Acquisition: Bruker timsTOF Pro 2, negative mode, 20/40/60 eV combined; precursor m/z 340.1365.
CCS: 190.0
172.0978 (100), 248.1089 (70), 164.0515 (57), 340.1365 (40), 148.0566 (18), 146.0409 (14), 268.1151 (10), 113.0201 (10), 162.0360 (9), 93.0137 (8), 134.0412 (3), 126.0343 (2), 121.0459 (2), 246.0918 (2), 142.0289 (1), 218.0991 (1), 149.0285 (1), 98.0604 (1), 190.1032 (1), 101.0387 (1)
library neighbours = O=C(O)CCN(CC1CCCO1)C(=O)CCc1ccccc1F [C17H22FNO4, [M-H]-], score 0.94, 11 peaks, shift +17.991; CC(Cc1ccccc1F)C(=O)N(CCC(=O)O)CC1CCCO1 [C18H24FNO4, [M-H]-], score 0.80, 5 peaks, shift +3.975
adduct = [M-H]-
neutral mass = 341.1439
formula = C17H21F2NO4
fragments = 268.1151 C14H16F2NO2-; 248.1089 C14H15FNO2-; 172.0978 C8H14NO3-; 164.0515 C9H7FNO-; 113.0201 C6H3F2-
smiles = O=C(O)CCN(CC1CCCO1)C(=O)CCc1cc(F)ccc1F
